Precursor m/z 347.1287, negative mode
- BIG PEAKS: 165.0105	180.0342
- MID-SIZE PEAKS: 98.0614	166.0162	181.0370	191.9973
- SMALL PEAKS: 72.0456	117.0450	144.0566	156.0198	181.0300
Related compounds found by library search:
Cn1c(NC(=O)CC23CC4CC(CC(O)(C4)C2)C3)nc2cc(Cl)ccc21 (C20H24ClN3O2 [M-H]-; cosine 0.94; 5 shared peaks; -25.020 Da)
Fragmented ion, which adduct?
[M-H]-
Formula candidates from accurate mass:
C12H24ClF3N4S (-0.7 ppm), C17H21ClN4O2 (+1.9 ppm), C23H21FS (+3.4 ppm), C15H25FN2O2S2 (+5.3 ppm), C13H17ClN10 (+9.6 ppm); 83 CHNOPSFCl formulas within 10 ppm
Which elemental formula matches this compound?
C17H21ClN4O2
Annotated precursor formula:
C17H20ClN4O2-
Structure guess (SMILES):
CCC(=O)N1CCCC(C(=O)Nc2nc3cccc(Cl)c3n2C)C1
Instrument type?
Bruker timsTOF Pro 2
CE:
60 eV
Collision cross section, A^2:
183.8
